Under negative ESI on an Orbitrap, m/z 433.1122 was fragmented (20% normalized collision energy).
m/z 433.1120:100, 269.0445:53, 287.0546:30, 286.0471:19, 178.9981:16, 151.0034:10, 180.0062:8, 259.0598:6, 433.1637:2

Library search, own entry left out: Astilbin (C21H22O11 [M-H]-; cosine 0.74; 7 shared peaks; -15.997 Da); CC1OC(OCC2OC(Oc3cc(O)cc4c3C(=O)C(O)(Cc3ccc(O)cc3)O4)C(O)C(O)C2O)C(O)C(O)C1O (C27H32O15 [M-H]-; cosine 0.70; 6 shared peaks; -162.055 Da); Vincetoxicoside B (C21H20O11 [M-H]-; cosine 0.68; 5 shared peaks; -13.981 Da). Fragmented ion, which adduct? [M-H]-. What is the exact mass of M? 434.1213. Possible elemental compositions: C26H18N4OS (-1.5 ppm), C26H24ClO2P (-1.8 ppm), C21H22O10 (-4.2 ppm), C24H25Cl2FO2 (-4.8 ppm); 138 CHNOPSFCl formulas within 5 ppm. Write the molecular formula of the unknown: C21H22O10. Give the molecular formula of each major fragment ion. 287.0546 C15H11O6-, 286.0471 C15H10O6-, 269.0445 C15H9O5-, 259.0598 C14H11O5-, 180.0062 C8H4O5-, 178.9981 C8H3O5-, 151.0034 C7H3O4-. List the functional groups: ketone, phenol, alcohol, glycoside, benzene ring. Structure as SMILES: C1(C)OC(OC2C(=O)c3c(O)cc(O)cc3OC2c2ccc(O)cc2)C(O)C(O)C1O. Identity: Engeletin. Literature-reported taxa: Vitis vinifera, Smilax glabra, Smilax china and others.
